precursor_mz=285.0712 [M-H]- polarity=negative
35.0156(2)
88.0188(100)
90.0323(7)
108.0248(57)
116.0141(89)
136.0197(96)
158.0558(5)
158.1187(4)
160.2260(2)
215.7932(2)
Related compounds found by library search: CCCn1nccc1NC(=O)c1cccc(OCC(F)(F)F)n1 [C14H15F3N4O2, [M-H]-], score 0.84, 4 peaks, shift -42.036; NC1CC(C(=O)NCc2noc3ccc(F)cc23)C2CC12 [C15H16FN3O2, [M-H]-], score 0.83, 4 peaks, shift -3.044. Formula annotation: C12H15FN2O3S. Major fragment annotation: 116.0141 C7H2NO-; 108.0248 C6H3FN-; 88.0188 C6H2N-. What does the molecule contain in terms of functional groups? amide; sulfonamide; benzene ring; aryl fluoride. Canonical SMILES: CN(C)S(=O)(=O)c1cc(NC(=O)C2CC2)ccc1F. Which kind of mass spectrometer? Bruker timsTOF Pro 2. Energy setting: 60 eV.
